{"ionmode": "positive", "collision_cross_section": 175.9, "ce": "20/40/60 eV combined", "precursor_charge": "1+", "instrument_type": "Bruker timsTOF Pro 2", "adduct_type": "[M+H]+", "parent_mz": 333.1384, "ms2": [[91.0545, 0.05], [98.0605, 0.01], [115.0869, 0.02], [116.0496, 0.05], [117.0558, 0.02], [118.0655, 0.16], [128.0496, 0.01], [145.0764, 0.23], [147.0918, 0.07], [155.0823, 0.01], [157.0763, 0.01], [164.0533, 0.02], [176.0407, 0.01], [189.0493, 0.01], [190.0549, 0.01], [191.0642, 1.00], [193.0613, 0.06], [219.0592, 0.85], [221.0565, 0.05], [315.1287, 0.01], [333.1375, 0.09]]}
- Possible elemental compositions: C16H20N4O2S (+1.3 ppm), C13H21FN4O3S (-2.2 ppm), C13H24N4O2S2 (-8.9 ppm), C12H16N10S (+9.4 ppm); 64 CHNOPSFCl formulas within 10 ppm
- Formula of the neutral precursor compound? C16H20N4O2S
- Suggested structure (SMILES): C(Sc1nc(C)c(C)c(C)c1C#N)C(=O)NC1CCN(C)C1=O
- Compound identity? 2-[(3-cyano-4,5,6-trimethylpyridin-2-yl)sulfanyl]-N-(1-methyl-2-oxopyrrolidin-3-yl)acetamide
